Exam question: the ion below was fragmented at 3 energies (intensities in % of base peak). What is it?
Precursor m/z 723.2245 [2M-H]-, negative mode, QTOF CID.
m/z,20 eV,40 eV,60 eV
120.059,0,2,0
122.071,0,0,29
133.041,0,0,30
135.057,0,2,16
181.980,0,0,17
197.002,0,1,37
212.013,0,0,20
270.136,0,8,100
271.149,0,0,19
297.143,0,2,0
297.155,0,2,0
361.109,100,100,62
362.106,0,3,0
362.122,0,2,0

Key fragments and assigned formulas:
212.013 C7H6N3O3S-; 197.002 C7H5N2O3S-; 135.057 C7H7N2O-; 133.041 C7H5N2O-; 122.071 C6H8N3-
Candidate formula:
C15H18N6O3S
SMILES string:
Cc1noc2ncc(S(=O)(=O)N3CCN(C)C(c4ncc[nH]4)C3)cc12
